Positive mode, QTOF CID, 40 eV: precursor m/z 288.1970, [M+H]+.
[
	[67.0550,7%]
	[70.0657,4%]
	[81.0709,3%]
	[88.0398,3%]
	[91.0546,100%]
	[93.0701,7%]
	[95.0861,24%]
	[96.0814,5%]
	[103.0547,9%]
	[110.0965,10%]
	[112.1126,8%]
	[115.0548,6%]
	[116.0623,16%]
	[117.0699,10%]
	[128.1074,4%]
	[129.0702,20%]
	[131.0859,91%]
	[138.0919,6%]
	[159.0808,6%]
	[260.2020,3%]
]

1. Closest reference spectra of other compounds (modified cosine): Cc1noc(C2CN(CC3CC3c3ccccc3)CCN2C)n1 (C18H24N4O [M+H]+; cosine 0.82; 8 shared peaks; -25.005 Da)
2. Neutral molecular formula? C18H25NO2
3. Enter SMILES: C(=O)(N1CCCC(CO)CC1)C1(Cc2ccccc2)CC1
